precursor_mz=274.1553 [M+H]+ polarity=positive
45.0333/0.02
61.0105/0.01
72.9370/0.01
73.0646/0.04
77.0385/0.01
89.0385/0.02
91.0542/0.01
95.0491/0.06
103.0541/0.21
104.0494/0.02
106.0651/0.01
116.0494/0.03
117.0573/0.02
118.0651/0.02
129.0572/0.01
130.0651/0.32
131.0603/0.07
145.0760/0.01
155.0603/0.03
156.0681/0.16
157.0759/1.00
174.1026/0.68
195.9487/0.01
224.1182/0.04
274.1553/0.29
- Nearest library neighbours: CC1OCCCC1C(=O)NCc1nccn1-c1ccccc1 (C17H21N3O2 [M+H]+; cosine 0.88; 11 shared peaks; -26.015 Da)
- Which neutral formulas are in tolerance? C15H19N3O2 (+1.1 ppm), C8H19N9S (-1.4 ppm), C12H20FN3O3 (-3.1 ppm), C10H20ClN7 (+4.2 ppm); 8 CHNOPSFCl formulas within 5 ppm
- Assigned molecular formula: C15H19N3O2
- Assign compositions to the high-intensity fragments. 174.1026 C10H12N3+, 157.0759 C10H9N2+, 130.0651 C9H8N+
- In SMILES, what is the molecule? COCC(C)C(=O)NCc1ccccc1-n1ccnc1
- Instrument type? Orbitrap ID-X, MSn scans merged into one pseudo-MS2
- Which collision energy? merged NCE 20/30/40/60
